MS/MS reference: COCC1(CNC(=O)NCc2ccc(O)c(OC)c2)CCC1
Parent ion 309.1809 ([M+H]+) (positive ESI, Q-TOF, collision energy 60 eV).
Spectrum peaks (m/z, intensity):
strong (>30%): 81.071 [C6H9+] 94.042 [C6H6O+] 122.036 [C7H6O2+] 137.060 [C8H9O2+]
medium (5-30%): 77.040 [C6H5+] 79.055 [C6H7+]
weak (<5%): 66.047 [C5H6+] 85.040 [C3H5N2O+] 93.034 [C6H5O+] 105.035 [C7H5O+]
CCS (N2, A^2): 256.7
